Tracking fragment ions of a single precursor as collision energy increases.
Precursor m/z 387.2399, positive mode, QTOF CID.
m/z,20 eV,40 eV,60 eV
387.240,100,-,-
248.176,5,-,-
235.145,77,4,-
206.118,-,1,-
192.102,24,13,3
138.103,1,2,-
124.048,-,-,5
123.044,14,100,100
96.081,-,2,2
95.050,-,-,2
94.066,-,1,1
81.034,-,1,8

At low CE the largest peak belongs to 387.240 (C21H31N4O3+); by high CE, 123.044 (C7H7O2+) is largest.
Adduct: [M+H]+
Fragments: 235.145 C13H19N2O2+; 192.102 C11H14NO2+; 123.044 C7H7O2+
Formula: C21H30N4O3
Smiles: Cc1cc(C(=O)NC2CCN(Cc3noc(C4CCCCC4)n3)CC2)c(C)o1
